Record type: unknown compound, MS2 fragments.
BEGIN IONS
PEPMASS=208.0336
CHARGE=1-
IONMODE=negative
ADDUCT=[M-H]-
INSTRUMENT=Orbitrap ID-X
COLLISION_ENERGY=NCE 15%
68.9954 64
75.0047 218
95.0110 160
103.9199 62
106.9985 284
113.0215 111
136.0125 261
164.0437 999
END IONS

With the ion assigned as [M-H]-, the free molecule has mass 208.0336 + 1.0073 = 209.0409.
Formula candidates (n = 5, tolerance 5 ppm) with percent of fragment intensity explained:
C11H9ClFN +0.6 ppm, 0%
C6H6F3N3O2 -1.6 ppm, 97%
C9H5F2N3O +3.9 ppm, 22%
C7H10F2NO2P -4.0 ppm, 74%
C8H10ClF2NO -4.9 ppm, 10%
Anyone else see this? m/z 68.9954 fits CF3- from C6H6F3N3O2 but nothing from C7H10F2NO2P.
Formula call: C6H6F3N3O2 | -1.6 ppm | RDBE 4
So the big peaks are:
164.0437 C5H5F3N3-, loss of carbon dioxide (CO2)
136.0125 C3HF3N3-, loss of C3H4O2
68.9954 CF3-, loss of C5H5N3O2
Annotated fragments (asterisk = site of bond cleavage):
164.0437 *c1nnn(CC)c1C(F)(F)F
136.0125 *c1nnn(*)c1C(F)(F)F
68.9954 *C(F)(F)F
Best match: n1nn(CC)c(C(F)(F)F)c1C(=O)O [C6H6F3N3O2]
